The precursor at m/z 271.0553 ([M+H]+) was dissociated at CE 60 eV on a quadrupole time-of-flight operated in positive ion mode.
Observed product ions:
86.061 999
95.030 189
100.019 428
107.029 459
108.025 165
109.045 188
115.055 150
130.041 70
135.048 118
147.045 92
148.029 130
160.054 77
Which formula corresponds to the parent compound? C11H11FN2O3S. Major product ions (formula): 109.045 C7H6F+, 100.019 C7H2N+, 95.030 C6H4F+, 86.061 C4H8NO+. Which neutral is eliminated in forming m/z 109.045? C4H6N2O3S. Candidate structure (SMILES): N#Cc1c(F)cccc1S(=O)(=O)N1CCOCC1.
